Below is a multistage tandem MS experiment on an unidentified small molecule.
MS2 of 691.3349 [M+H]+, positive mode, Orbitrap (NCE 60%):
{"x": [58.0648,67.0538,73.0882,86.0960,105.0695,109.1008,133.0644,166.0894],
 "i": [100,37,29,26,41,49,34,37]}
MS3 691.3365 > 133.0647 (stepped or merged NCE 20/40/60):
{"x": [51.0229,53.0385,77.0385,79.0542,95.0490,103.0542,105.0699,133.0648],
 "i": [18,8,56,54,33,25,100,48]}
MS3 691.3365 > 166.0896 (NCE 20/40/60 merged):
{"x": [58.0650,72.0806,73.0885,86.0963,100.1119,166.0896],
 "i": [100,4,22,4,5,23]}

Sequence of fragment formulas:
C34H51N4O9S+ -(C28H35N3O7)-> C6H16NO2S+
Q: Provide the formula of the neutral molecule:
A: C34H50N4O9S
Q: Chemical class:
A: Phenylpropanoids and polyketides / Macrolide lactams
Q: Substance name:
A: Dalfopristin
Q: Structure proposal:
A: CCN(CC)CCS(=O)(=O)C1CCN2C(=O)c3coc(n3)CC(=O)CC(O)C=C(C)C=CCNC(=O)C=CC(C)C(C(C)C)OC(=O)C12
